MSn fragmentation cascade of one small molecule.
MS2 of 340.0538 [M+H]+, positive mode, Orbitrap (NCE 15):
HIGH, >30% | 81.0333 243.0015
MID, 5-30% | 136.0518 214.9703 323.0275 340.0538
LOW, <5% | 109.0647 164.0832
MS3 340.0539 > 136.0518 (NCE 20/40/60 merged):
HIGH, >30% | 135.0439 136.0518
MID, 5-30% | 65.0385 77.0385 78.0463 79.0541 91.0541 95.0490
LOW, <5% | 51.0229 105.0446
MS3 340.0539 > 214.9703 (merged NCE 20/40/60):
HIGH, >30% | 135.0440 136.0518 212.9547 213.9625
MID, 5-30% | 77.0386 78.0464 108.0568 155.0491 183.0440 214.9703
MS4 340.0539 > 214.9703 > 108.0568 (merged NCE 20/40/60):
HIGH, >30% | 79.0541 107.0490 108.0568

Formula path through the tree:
C15H19BrNO3+ -(C7H11NO)-> C8H8BrO2+
FORMULA	C15H18BrNO3
SMILES	CCOc1c(CNCc2ccco2)cc(Br)cc1OC
